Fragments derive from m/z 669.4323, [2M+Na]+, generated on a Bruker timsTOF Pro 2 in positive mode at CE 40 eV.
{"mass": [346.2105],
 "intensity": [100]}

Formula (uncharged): C17H29N3O3.
